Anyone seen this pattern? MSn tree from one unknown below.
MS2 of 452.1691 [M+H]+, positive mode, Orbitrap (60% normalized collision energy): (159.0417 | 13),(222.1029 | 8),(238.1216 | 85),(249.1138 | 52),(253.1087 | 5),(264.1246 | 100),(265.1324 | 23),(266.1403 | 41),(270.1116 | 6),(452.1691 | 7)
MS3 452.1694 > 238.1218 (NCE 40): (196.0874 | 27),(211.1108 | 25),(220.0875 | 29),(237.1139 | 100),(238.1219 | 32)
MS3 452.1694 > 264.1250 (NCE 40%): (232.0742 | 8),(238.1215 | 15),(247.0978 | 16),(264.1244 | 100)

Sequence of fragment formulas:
C24H21F3N5O+ -(C8H5F3N4)-> C16H16NO+
Q: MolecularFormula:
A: C24H20F3N5O
Q: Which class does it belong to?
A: Phenylacetylindoles
Q: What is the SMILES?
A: Cn1cc(-c2ccc3c(c2)CCN3C(=O)Cc2cccc(C(F)(F)F)c2)c2c(N)ncnc21
